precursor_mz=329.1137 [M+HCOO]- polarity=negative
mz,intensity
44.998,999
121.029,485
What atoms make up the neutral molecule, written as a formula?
C16H16N2O3
Resolved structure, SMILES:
O=C(NCCCOC(=O)c1ccccc1)c1ccncc1
Which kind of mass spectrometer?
Orbitrap ID-X
Which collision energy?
NCE 60%
